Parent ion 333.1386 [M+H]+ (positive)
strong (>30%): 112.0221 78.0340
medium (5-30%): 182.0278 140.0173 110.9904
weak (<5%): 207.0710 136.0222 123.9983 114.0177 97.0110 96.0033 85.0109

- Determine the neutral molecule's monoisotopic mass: 332.1307
- Formula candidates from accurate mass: C14H14F2N8 (+1.1 ppm), C16H20N4O2S (+1.9 ppm), C8H25ClN8S2 (-5.7 ppm), C18H21ClN2O2 (+6.5 ppm), C13H26F2O3S2 (+6.6 ppm); 65 CHNOPSFCl formulas within 10 ppm
- Neutral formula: C16H20N4O2S
- Major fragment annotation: 182.0278 C8H8NO2S+; 140.0173 C6H6NOS+; 112.0221 C5H6NS+; 110.9904 C5H3OS+; 78.0340 C5H4N+
- Tentative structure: c1ccnn1CC1CCCN1C(=O)c1ccc(CNC(C)=O)s1
- Best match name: N-[(5-{2-[(1H-pyrazol-1-yl)methyl]pyrrolidine-1-carbonyl}thiophen-2-yl)methyl]acetamide
- Instrument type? Bruker timsTOF Pro 2
- Which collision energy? 60 eV
- CCS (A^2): 181.7
